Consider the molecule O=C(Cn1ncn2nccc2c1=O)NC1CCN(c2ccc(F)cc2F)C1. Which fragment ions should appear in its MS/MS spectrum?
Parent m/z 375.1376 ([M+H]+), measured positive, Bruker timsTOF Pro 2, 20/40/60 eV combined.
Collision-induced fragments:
strong (>30%): 149.046 [C6H5N4O+] 375.138 [C17H17F2N6O2+] 95.024 182.078 [C10H10F2N+]
medium (5-30%): 140.031 [C7H4F2N+] 177.041 [C7H5N4O2+] 142.047 [C7H6F2N+]
weak (<5%): 199.105 [C10H13F2N2+] 180.062 [C10H8F2N+] 113.020 [C6H3F2+] 120.025 [C7H3FN+]
